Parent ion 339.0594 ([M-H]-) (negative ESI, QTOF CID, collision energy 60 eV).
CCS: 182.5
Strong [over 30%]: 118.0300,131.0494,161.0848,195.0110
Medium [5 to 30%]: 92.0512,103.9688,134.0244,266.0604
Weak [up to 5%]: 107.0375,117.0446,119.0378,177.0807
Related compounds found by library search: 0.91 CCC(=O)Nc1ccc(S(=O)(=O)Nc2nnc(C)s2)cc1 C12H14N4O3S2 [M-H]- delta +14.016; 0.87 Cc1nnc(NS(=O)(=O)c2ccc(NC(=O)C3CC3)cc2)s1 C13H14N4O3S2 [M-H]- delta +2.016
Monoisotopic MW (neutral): 340.0664
Which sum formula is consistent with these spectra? C13H16N4O3S2
For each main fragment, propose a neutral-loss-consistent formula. 195.0110 C9H7O3S-, 131.0494 C9H7O-, 118.0300 C7H4NO-, 92.0512 C6H6N-
Q: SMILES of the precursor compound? Cc1nnc(NS(=O)(=O)c2ccc(NC(=O)C(C)C)cc2)s1
